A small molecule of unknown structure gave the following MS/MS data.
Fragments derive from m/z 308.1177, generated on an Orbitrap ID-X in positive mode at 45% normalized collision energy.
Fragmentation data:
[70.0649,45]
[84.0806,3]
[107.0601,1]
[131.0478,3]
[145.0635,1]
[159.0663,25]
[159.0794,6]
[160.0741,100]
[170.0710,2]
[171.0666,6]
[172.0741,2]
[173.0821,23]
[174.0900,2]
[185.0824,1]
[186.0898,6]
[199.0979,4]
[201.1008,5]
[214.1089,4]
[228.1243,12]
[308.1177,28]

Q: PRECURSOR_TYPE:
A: [M+H]+
Q: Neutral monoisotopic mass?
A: 307.1103
Q: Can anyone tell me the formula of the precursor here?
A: C13H18N5O2S+
Q: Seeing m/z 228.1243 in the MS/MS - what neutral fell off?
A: CH4O2S
Q: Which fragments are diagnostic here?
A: 70.0649 = pyrrolinium (proline/pyrrolidine immonium)
Q: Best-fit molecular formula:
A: C13H17N5O2S
Q: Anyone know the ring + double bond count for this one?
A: 8
Q: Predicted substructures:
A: sulfonamide, pyridine, pyrrolidine, pyrimidine
Q: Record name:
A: N-methyl-N-(1-{pyrido[2,3-d]pyrimidin-4-yl}pyrrolidin-3-yl)methanesulfonamide
Q: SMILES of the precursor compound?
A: CN(C1CCN(c2ncnc3ncccc23)C1)S(C)(=O)=O
